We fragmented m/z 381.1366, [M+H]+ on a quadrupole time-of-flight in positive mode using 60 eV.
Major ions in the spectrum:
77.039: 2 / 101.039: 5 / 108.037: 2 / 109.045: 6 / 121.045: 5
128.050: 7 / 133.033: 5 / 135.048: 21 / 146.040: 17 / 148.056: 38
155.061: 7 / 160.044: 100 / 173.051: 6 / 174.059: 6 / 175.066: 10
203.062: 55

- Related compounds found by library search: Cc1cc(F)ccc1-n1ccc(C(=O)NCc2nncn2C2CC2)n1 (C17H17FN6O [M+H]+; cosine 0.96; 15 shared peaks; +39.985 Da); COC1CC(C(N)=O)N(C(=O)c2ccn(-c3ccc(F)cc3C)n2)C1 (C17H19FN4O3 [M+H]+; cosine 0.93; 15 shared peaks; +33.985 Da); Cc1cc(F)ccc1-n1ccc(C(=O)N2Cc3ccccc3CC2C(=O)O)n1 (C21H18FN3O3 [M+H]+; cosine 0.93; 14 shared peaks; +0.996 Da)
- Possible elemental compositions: C15H26ClF4O2P (-0.5 ppm), C20H17FN4O3 (+2.2 ppm), C19H21FO7 (+5.8 ppm); 134 CHNOPSFCl formulas within 10 ppm
- Formula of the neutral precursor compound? C20H17FN4O3
- Peak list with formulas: 203.062 C11H8FN2O+; 160.044 C9H5FN2+; 146.040 C9H5FN+
- Single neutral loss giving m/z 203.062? C9H10N2O2
- Which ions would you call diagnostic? 109.045 = fluorobenzyl
- Translate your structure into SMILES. Cc1cc(F)ccc1-n1ccc(C(=O)Nc2ccc3c(c2)NC(=O)C(C)O3)n1
